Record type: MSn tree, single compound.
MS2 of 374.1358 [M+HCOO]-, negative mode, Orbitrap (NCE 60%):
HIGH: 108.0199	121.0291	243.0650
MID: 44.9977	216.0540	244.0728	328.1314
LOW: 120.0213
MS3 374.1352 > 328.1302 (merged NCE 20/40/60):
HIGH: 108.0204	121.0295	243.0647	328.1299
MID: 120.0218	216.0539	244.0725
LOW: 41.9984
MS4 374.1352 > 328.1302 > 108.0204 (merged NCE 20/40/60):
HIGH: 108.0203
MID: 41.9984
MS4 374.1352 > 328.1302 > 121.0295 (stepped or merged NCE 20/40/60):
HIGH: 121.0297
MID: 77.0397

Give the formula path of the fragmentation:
C18H20N3O6- -(CH2O2)-> C17H18N3O4- -(C13H16O3)-> C4H2N3O-
C18H20N3O6- -(CH2O2)-> C17H18N3O4- -(C10H13N3O2)-> C7H5O2-
Write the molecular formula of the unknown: C17H19N3O4. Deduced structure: COC(=O)c1ccc(C(=O)Nc2cnn(C3CCOCC3)c2)cc1.
